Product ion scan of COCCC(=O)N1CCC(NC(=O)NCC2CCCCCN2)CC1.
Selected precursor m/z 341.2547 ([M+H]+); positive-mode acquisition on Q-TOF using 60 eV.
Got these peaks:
MODERATE [5-30%]:
67.0543 [C5H7+],70.0655 [C4H8N+],84.0810 [C5H10N+],85.0401 [C3H5N2O+],95.0857 [C7H11+],110.0964 [C7H12N+]
MAJOR [30-100%]:
112.1126 [C7H14N+],155.1187 [C8H15N2O+]
CCS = 174.7
